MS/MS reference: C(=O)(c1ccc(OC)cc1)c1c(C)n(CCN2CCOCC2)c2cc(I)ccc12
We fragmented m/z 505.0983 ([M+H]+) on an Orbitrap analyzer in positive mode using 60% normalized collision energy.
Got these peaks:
30-100%:
135.0440
5-30%:
70.0649 95.0490 114.0912 125.0596
0-5%:
77.0384 92.0255 100.0755
